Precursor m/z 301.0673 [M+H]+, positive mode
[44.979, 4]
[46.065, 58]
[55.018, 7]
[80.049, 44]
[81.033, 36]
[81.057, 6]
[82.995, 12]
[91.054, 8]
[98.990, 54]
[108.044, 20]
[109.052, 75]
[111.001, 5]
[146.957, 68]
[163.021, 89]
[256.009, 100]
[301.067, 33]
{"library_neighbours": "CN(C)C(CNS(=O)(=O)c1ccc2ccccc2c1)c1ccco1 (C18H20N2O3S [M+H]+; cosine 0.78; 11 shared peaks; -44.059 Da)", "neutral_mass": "300.0602", "formula": "C12H16N2O3S2", "groups": "tertiary amine; sulfonamide; furan; thiophene", "smiles": "CN(C)C(CNS(=O)(=O)c1cccs1)c1ccco1", "instrument": "Orbitrap ID-X", "collision_energy": "merged NCE 15/20/60"}
